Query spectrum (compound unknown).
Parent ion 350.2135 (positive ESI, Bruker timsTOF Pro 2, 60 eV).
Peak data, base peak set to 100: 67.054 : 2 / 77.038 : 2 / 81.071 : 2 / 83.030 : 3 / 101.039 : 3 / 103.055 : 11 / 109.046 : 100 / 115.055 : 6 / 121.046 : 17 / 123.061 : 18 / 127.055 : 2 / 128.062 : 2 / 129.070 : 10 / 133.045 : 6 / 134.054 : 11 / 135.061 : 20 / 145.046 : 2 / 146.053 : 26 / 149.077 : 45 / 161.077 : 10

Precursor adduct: [M+H]+. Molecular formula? C20H28FNO3. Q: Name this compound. 4-(3-fluorophenyl)-N-{[2-(propan-2-yl)oxolan-3-yl]methyl}oxane-4-carboxamide. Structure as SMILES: CC(C)C1OCCC1CNC(=O)C1(c2cccc(F)c2)CCOCC1.
